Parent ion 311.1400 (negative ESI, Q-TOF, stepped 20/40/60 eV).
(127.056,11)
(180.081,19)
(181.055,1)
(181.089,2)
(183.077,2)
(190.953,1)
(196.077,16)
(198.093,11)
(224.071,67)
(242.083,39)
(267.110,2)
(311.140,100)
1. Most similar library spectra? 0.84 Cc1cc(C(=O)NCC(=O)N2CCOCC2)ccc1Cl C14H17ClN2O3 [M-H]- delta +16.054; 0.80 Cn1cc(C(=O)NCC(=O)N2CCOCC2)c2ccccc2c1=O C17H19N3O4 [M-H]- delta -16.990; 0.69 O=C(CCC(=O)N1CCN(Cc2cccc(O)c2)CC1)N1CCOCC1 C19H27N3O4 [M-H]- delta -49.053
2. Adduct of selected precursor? [M-H]-
3. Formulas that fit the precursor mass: C18H20N2O3 (-0.4 ppm), C15H24ClF3O (+1.6 ppm), C10H21FN4O6 (+8.9 ppm); 38 CHNOPSFCl formulas within 10 ppm
4. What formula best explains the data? C18H20N2O3
5. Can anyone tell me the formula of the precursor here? C18H19N2O3-
6. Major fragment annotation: 224.071 C14H10NO2-; 198.093 C13H12NO-; 196.077 C13H10NO-; 180.081 C13H10N-; 127.056 C10H7-
7. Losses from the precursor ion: C4H9NO (morpholine) to 224.071
8. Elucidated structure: CC(NC(=O)c1cccc2ccccc12)C(=O)N1CCOCC1
